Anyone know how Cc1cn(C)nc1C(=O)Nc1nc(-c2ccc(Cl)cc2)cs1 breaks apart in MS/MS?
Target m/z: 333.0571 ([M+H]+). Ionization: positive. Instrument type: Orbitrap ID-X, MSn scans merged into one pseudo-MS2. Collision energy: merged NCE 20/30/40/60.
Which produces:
| m/z | rel. int. |
|---|---|
| 42.0338 | 17 |
| 54.0337 | 19 |
| 68.0493 | 5 |
| 123.0550 | 100 |
| 315.0464 | 3 |
| 333.0570 | 32 |
